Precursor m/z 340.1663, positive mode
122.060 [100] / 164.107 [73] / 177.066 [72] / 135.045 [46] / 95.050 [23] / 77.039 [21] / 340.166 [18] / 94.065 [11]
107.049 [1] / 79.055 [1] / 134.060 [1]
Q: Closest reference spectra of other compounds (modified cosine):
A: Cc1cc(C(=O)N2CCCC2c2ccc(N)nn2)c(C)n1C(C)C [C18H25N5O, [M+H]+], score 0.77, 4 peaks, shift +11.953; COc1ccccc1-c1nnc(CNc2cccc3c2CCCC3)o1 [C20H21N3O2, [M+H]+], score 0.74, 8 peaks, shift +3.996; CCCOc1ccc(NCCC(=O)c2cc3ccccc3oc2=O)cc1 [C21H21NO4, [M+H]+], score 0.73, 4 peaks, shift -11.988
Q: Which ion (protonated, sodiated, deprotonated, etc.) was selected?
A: [M+H]+
Q: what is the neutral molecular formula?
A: C19H21N3O3
Q: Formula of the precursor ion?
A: C19H22N3O3+
Q: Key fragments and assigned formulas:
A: 177.066 C9H9N2O2+, 164.107 C10H14NO+, 122.060 C7H8NO+
Q: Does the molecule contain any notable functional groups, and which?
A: methoxy; aniline nitrogen; benzene ring
Q: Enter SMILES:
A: COc1ccccc1-c1nnc(CNc2ccccc2OC(C)C)o1
Q: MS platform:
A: Bruker timsTOF Pro 2
Q: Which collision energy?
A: 20/40/60 eV combined
Q: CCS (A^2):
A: 181.2
